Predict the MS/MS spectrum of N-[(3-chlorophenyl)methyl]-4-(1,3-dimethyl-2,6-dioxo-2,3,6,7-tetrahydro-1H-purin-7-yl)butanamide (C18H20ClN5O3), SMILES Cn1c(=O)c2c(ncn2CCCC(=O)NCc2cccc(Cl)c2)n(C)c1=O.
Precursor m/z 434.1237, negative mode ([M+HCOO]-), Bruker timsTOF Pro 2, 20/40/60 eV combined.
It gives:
Mz 122.037 Int 4.8
Mz 164.034 Int 12.3
Mz 179.058 Int 100.0 [C7H7N4O2-]
Mz 388.119 Int 17.3 [C18H19ClN5O3-]
